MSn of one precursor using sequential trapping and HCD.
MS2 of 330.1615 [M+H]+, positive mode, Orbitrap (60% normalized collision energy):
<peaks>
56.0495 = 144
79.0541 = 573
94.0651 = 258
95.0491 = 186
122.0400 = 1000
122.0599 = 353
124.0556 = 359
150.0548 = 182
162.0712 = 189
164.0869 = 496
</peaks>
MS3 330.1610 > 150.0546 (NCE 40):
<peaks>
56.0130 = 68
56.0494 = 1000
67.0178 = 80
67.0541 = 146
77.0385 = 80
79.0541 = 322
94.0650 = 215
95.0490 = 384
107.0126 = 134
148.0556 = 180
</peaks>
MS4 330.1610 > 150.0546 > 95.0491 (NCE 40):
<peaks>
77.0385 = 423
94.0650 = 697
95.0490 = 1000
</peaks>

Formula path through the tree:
C18H21FN3O2+ -(C10H13FN2)-> C8H8NO2+ -(C2HNO)-> C6H7O+
{"formula": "C18H20FN3O2", "smiles": "CCc1cc(C(=O)NC2CCN(c3ccccc3F)C2)cc(=O)[nH]1", "name": "6-ethyl-N-[1-(2-fluorophenyl)pyrrolidin-3-yl]-2-oxo-1,2-dihydropyridine-4-carboxamide"}
